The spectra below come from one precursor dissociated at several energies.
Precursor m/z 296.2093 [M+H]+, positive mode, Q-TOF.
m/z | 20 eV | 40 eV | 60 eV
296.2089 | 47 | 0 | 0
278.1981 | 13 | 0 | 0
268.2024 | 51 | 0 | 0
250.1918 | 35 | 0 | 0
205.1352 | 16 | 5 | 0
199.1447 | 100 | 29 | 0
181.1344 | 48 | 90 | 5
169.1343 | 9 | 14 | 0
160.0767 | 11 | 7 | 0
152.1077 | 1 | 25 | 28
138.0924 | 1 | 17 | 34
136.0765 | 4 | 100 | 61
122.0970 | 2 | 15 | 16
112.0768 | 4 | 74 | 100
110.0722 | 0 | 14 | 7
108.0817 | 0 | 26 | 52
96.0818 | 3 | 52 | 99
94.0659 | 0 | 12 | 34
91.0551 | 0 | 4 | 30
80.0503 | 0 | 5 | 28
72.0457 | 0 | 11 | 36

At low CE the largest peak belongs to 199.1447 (C10H19N2O2+); by high CE, 112.0768 (C6H10NO+) is largest.
{"fragments": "278.1981 C14H24N5O+; 199.1447 C10H19N2O2+; 181.1344 C10H17N2O+; 169.1343 C9H17N2O+; 152.1077 C9H14NO+; 138.0924 C8H12NO+; 136.0765 C8H10NO+; 122.0970 C8H12N+", "formula": "C14H25N5O2", "smiles": "CCn1nncc1CN1CCCC(O)(CC(=O)N(C)C)C1"}
